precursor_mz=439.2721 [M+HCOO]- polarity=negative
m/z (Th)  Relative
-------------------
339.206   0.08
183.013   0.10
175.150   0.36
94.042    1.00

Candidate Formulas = C21H43FOS2 (-0.1 ppm), C24H34N4O (+1.6 ppm), C20H39FO6 (+2.1 ppm), C18H39FN4O2S (-9.8 ppm); 28 CHNOPSFCl formulas within 10 ppm
Formula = C24H34N4O
Rdbe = 10
Smiles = N(CCc1c(C)cc(C(C)(C)C)cc1C)C(=O)C1CCN(c2cnccn2)CC1
Instrument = Bruker timsTOF Pro 2
Collision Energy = 60 eV
Ccs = 225.4
